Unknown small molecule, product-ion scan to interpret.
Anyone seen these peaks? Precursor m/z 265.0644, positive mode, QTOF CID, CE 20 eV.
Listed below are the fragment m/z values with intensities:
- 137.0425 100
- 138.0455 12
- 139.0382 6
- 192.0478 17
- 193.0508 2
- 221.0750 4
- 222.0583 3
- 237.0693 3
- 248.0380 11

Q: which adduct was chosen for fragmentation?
[M+H-NH3]+
From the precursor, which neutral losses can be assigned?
H3N (ammonia) to 248.0380
Assigned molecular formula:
C12H15N3O3S
Putative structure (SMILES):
O=C(NC(C(N)=O)C(N)=O)C1CCCc2sccc21
